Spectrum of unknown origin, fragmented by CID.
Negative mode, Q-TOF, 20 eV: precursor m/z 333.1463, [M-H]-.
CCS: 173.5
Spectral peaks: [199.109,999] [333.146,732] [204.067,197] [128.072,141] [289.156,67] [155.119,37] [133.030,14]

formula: C17H22N2O5
smiles: CN(CC(=O)N1CCCC(C(=O)O)C1)C(=O)Cc1ccc(O)cc1
name: 1-{2-[2-(4-hydroxyphenyl)-N-methylacetamido]acetyl}piperidine-3-carboxylic acid
